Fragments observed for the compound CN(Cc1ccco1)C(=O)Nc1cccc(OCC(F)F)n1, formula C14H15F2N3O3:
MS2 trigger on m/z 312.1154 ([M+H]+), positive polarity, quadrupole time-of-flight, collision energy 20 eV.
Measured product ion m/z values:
81.0335 <100> [C5H5O+] 187.0684 <8> 201.0478 <2> [C8H7F2N2O2+] 213.0478 <2> [C9H7F2N2O2+] 237.0838 <4> 244.0898 <2> [C10H12F2N3O2+] 255.0945 <16> 281.0731 <7> [C13H11F2N2O3+] 312.1151 <17> [C14H16F2N3O3+]
